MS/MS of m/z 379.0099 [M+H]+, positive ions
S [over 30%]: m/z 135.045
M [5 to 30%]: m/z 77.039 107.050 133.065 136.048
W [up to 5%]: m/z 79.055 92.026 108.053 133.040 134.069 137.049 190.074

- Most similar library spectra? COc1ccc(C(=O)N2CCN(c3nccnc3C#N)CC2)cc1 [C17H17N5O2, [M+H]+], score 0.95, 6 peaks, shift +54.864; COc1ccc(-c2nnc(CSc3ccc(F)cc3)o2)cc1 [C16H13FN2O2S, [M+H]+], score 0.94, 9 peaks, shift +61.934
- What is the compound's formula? C16H12BrFN2O3
- Which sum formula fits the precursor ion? C16H13BrFN2O3+
- Identify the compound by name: 2-[(4-bromo-2-fluorophenoxy)methyl]-5-(4-methoxyphenyl)-1,3,4-oxadiazole
- Candidate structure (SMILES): COc1ccc(-c2nnc(COc3ccc(Br)cc3F)o2)cc1
- MS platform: Bruker timsTOF Pro 2
- Which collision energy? 60 eV
- CCS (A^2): 180.8
